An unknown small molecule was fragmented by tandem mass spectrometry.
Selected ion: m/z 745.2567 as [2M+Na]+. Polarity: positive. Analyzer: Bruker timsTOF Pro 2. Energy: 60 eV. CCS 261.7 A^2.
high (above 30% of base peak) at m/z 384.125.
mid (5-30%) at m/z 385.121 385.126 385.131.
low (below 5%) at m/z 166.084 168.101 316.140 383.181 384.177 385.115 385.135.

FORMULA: C19H20FNO5
SMILES: O=C(NCC1(C(=O)O)CCCC1)c1ccc(COc2ccc(F)cc2)o1
